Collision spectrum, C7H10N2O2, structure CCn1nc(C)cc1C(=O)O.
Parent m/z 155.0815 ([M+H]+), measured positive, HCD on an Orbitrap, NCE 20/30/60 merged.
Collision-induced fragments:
abundant (> 30 %) at m/z 109.0394 127.0500 155.0814.
less abundant (5–30 %) at m/z 53.0383 54.0335 111.0914.
low abundance (≤ 5 %) at m/z 53.0019 83.0601.
